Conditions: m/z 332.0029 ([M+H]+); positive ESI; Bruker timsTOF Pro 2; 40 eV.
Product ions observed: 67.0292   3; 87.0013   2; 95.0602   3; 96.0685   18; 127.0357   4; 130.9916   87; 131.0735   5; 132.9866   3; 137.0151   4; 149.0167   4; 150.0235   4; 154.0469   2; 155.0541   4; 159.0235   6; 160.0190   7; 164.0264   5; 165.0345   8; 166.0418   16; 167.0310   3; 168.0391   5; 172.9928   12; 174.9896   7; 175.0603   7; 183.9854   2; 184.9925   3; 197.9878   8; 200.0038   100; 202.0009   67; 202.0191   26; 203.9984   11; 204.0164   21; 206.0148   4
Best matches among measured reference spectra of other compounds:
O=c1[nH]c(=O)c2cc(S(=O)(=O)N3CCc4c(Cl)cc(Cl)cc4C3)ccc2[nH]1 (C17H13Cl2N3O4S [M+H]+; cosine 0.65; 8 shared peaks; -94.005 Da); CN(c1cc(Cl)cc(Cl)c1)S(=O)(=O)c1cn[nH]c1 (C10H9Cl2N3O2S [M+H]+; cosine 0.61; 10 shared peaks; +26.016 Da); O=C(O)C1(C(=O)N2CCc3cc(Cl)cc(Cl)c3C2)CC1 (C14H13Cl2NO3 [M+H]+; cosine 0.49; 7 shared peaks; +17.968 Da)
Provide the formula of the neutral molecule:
C12H11Cl2N3O2S
Main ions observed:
202.0191 C9H10Cl2N+, 197.9878 C9H6Cl2N+, 166.0418 C9H9ClN+, 164.0264 C9H7ClN+, 150.0235 C9H7Cl+, 137.0151 C8H6Cl+, 131.0735 C9H9N+, 130.9916 C3H3N2O2S+
In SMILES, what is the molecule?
O=S(=O)(c1c[nH]cn1)N1CCc2cc(Cl)cc(Cl)c2C1
Annotated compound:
6,8-dichloro-2-(1H-imidazole-4-sulfonyl)-1,2,3,4-tetrahydroisoquinoline
